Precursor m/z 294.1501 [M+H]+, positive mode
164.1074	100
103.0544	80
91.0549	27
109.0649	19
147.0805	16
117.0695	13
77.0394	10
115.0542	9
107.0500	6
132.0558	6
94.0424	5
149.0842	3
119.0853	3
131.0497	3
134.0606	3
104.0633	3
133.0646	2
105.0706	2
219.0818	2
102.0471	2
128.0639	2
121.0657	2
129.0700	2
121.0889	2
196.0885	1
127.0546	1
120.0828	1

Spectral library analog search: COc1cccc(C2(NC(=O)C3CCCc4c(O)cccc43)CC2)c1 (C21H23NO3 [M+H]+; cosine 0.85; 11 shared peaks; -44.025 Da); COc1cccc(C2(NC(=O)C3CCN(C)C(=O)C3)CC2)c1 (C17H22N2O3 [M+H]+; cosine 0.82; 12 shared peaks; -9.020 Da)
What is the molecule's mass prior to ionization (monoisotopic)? 293.1416
Which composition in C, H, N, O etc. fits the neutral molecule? C19H19NO2
Which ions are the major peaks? 164.1074 C10H14NO+, 103.0544 C8H7+, 91.0549 C7H7+
Are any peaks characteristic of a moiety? 91.0549 = benzyl/tropylium; 77.0394 = phenyl
Which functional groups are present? amide, methoxy, benzene ring
Compound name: N-[1-(4-methoxyphenyl)cyclopropyl]bicyclo[4.2.0]octa-1,3,5-triene-7-carboxamide
Candidate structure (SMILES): COc1ccc(C2(NC(=O)C3Cc4ccccc43)CC2)cc1
Which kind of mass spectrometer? Bruker timsTOF Pro 2
Collision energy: 40 eV
